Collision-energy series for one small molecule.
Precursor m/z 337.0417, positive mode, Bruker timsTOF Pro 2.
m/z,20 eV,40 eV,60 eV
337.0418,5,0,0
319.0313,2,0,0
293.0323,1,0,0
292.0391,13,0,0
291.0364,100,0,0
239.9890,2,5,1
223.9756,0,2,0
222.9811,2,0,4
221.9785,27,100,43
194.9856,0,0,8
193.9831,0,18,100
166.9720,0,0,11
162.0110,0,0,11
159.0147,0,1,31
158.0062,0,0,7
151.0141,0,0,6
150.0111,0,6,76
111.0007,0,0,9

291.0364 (C14H12ClN2OS+) is most intense at low collision energy but is overtaken by 193.9831 (C9H5ClNS+) at high collision energy.
{"adduct": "[M+H]+", "formula": "C15H13ClN2O3S", "smiles": "c1cc(Cl)ccc1-c1nc(C(=O)NC2(C(=O)O)CCC2)cs1"}
